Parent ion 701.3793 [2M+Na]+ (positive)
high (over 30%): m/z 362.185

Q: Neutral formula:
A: C20H25N3O2
Q: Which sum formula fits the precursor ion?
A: C40H50N6NaO4+
Q: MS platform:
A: Bruker timsTOF Pro 2
Q: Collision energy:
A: 20/40/60 eV combined
Q: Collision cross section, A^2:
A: 269.3
